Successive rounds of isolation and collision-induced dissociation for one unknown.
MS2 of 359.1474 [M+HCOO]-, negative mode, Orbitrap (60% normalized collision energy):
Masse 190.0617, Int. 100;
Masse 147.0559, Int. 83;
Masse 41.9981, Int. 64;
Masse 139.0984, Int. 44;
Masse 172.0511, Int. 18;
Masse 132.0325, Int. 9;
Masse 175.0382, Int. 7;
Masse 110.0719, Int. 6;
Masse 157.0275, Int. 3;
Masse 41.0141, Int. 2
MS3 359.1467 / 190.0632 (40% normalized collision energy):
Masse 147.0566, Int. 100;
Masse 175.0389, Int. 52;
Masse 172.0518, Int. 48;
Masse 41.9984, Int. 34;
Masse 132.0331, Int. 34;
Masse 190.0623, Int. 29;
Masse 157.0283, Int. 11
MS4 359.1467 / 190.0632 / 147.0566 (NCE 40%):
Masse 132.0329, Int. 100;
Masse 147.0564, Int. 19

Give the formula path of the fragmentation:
C16H19N6O4-, minus C7H11N3O2 gives C9H8N3O2-, minus CHNO gives C8H7N2O-
formula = C15H18N6O2
smiles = CC(C)c1n[nH]c(CNC(=O)c2ccc3[nH]c(=O)n(C)c3c2)n1
